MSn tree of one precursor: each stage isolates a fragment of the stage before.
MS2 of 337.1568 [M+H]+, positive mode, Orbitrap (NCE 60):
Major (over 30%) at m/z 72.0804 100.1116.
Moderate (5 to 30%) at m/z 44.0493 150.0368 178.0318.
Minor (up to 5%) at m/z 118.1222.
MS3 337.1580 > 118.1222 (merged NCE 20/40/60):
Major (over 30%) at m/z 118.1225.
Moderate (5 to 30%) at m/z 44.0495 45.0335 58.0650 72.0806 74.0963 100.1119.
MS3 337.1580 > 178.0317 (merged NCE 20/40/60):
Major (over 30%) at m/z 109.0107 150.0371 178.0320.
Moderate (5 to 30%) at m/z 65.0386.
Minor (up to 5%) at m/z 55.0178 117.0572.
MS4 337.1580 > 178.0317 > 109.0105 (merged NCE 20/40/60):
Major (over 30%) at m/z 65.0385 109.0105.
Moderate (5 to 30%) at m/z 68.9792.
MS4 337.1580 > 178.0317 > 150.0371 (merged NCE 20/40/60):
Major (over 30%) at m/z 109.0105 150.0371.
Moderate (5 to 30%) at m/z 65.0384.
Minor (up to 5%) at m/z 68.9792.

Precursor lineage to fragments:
C17H25N2O3S+ -(C11H9NO2S)-> C6H16NO+
C17H25N2O3S+ -(C8H17NO2)-> C9H8NOS+ -(C3H3NO)-> C6H5S+
C17H25N2O3S+ -(C8H17NO2)-> C9H8NOS+ -(CO)-> C8H8NS+
Question: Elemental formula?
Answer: C17H24N2O3S
Question: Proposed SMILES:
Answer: CCN(CC)CCOC(=O)CC1(C)Sc2ccccc2NC1=O
